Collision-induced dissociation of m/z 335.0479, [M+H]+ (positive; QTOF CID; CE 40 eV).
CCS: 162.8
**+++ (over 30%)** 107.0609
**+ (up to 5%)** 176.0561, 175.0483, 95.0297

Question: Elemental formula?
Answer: C13H10F4N2O2S
Question: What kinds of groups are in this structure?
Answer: sulfonamide, benzene ring, pyridine, trifluoromethyl, aryl fluoride
Question: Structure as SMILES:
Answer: c1ccc(F)c(S(=O)(=O)N(CC(F)(F)F)c2ccncc2)c1
Question: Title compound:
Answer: 2-fluoro-N-(pyridin-4-yl)-N-(2,2,2-trifluoroethyl)benzene-1-sulfonamide
